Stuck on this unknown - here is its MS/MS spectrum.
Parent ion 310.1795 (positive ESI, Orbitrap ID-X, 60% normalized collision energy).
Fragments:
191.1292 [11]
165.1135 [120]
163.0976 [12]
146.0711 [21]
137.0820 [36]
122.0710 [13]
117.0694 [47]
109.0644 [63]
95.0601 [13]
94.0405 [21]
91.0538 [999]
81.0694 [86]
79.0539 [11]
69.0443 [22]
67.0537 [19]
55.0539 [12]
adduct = [M+H]+
formula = C20H23NO2
groups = amide; methoxy; benzene ring
smiles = COc1cccc(C(=O)NC(c2ccccc2)C2CCCC2)c1
